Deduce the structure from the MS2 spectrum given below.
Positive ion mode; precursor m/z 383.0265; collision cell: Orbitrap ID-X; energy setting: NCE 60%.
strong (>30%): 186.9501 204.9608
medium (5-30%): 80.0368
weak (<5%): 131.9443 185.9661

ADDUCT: [M+H]+
NEUTRAL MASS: 382.0196
PRECURSOR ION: C15H17BrClN4O+
FRAGMENTS: 186.9501 C5H4BrN2O+, 80.0368 C4H4N2+
FORMULA: C15H16BrClN4O
RDBE: 9
SMILES: Cn1cc(Br)c(C(=O)N2CCN(c3cccc(Cl)c3)CC2)n1
